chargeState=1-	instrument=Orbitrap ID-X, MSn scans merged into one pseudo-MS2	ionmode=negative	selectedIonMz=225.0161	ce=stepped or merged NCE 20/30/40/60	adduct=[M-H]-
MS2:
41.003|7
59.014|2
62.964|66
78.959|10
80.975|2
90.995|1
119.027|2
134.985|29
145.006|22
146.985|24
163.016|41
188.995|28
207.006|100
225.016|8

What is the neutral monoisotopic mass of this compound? 226.0242. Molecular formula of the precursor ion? C6H10O7P-. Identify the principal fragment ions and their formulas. 207.006 C6H8O6P-, 188.995 C6H6O5P-, 163.016 C5H8O4P-, 134.985 C3H4O4P-, 62.964 O2P-. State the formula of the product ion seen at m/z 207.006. C6H8O6P-. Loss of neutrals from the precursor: H2O (water) to 207.006, H4O2 (two waters) to 188.995. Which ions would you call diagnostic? 78.959 = metaphosphate; 59.014 = acetate or sugar cross-ring ion. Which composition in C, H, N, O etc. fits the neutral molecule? C6H11O7P. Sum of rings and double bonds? 2. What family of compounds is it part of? Organic acids and derivatives > Carboxylic acids and derivatives > Dicarboxylic acids and derivatives. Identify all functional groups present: carboxylic acid. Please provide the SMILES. O=C(O)CCC(CP(=O)(O)O)C(=O)O.
